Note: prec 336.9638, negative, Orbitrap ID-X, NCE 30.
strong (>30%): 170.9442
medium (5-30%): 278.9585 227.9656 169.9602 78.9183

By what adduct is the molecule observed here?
[M-H]-
What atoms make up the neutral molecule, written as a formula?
C13H11BrN2O2S
Key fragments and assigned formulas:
227.9656 C8H7BrNO2-, 170.9442 C6H4BrO-, 78.9183 Br-
Motif-indicating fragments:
78.9183 = bromide
2D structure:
O=C(COc1cccc(Br)c1)NN=Cc1cccs1
